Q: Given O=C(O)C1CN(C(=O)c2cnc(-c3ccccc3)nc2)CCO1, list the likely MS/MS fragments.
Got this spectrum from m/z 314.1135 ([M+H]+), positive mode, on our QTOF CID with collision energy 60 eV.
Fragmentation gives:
strong (>30%): 104.050 128.050
medium (5-30%): 77.040 142.066 155.061 156.068 157.075 185.072
CCS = 173.5
